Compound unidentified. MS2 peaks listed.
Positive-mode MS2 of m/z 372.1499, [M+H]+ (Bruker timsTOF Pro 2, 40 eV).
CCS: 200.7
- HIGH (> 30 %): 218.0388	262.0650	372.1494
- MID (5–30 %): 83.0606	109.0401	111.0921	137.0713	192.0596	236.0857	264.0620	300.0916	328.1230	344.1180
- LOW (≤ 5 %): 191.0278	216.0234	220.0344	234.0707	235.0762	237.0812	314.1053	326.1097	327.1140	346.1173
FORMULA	C18H21N5O2S
SMILES	CCn1nc(C)cc1C(=O)Nc1ccc2nc(N3CCOCC3)sc2c1
NAME	1-ethyl-3-methyl-N-[2-(morpholin-4-yl)-1,3-benzothiazol-6-yl]-1H-pyrazole-5-carboxamide
